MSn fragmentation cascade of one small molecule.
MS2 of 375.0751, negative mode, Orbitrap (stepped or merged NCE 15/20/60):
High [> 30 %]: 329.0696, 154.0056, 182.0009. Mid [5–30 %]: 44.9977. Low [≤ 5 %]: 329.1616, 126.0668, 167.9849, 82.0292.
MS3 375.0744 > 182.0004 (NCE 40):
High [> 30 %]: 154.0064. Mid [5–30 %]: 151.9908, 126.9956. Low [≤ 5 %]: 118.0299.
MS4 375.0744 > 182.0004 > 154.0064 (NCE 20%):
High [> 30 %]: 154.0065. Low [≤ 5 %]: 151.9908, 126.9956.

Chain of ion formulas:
C18H16ClN2O5- -(C10H11NO3)-> C8H5ClNO2- -(CO)-> C7H5ClNO-
Adduct	[M+HCOO]-
Formula	C17H15ClN2O3
Smiles	CC(NC(=O)Cn1c(=O)oc2ccc(Cl)cc21)c1ccccc1
